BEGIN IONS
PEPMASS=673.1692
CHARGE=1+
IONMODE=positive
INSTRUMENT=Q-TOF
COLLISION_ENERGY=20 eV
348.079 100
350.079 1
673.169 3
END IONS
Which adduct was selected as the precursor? [2M+Na]+. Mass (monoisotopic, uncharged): 325.0896. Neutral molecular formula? C14H16FN3O3S. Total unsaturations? 8.
